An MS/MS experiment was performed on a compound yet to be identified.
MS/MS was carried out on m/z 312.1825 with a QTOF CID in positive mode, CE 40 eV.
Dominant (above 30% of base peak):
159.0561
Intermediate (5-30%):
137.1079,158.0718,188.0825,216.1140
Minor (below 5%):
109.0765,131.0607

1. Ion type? [M+H]+
2. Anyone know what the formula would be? C17H21N5O
3. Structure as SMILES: Cc1ccn2cc(C(=O)NCCCn3nc(C)cc3C)nc2c1
